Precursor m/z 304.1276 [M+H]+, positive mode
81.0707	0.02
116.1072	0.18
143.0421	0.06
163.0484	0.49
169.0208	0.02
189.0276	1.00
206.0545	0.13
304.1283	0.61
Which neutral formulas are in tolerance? C13H16F3N3O2 (+2.8 ppm), C18H19ClFN (+4.3 ppm), C10H17N5O6 (+8.1 ppm); 32 CHNOPSFCl formulas within 10 ppm
Deduce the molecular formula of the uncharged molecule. C13H16F3N3O2
Main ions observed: 189.0276 C7H4F3N2O+, 163.0484 C6H6F3N2+, 116.1072 C6H14NO+
Elucidated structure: O=C(Nc1ccc(C(F)(F)F)nc1)NC1(CO)CCCC1
Instrument: Bruker timsTOF Pro 2
Collision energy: 20 eV
Collision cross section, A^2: 167.8
